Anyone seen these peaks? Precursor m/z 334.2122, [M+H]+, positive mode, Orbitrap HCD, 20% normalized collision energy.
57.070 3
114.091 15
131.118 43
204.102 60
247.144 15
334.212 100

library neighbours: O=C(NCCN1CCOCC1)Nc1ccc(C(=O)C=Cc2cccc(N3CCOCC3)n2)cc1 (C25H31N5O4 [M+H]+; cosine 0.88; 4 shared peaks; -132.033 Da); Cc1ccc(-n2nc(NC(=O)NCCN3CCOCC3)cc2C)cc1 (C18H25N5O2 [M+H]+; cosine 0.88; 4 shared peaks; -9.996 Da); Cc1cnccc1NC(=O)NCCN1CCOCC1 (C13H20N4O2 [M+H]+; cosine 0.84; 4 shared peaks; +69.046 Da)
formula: C18H27N3O3
fragments: 247.144 C14H19N2O2+; 204.102 C12H14NO2+; 131.118 C6H15N2O+; 114.091 C6H12NO+
neutral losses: C4H9NO (morpholine) to 247.144
diagnostic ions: 57.070 = butyl cation
smiles: CC(C)(C)C(=O)Nc1ccccc1C(=O)NCCN1CCOCC1
